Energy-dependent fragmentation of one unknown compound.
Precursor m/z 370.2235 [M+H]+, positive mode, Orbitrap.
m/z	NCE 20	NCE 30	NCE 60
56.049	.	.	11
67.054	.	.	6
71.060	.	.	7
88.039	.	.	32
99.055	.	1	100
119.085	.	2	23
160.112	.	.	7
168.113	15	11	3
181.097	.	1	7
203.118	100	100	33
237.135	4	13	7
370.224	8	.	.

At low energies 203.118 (C12H15N2O+) dominates the spectrum; 99.055 (C4H7N2O+) does so at high energies.
Question: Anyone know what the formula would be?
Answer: C20H27N5O2
Question: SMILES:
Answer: Cc1noc(C2CCCN(C(=O)NCCN3CCc4ccccc4C3)C2)n1
